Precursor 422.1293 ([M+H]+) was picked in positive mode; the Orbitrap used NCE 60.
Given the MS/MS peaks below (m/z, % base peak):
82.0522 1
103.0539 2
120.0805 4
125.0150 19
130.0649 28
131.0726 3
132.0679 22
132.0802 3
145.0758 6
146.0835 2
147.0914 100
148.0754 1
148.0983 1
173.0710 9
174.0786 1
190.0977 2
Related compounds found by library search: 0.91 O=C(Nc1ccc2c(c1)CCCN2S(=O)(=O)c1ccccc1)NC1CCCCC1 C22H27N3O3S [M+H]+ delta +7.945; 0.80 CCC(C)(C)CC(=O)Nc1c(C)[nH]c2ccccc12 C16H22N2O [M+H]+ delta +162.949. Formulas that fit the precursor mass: C16H14F3N9O2 (-0.6 ppm), C20H24ClN3O3S (-1.6 ppm), C17H24FNO8S (+3.2 ppm), C13H15F4N9O3 (-3.3 ppm), C14H28FNO8S2 (-4.8 ppm); 95 CHNOPSFCl formulas within 5 ppm. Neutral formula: C20H24ClN3O3S. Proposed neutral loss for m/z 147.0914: C11H14ClNO3S. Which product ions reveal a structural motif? 125.0150 = chlorobenzyl. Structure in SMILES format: CCCS(=O)(=O)N1CCCc2cc(NC(=O)NCc3ccc(Cl)cc3)ccc21.
